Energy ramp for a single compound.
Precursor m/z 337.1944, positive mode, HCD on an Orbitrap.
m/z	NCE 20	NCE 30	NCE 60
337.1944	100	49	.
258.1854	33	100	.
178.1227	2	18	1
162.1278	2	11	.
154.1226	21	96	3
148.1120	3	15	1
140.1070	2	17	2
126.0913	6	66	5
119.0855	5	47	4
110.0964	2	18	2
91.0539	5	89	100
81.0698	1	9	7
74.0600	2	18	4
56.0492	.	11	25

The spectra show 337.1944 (C18H29N2O2S+) as the strongest signal at low energy, with 91.0539 (C7H7+) taking its place at high energy.
{"adduct": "[M+H]+", "fragments": "258.1854 C17H24NO+, 178.1227 C11H16NO+, 162.1278 C11H16N+, 154.1226 C9H16NO+, 148.1120 C10H14N+, 140.1070 C8H14NO+, 126.0913 C7H12NO+, 119.0855 C9H11+", "formula": "C18H28N2O2S", "smiles": "CN=S1(=O)CCC2(CC1)CN(CC(C)c1ccccc1)CCO2"}
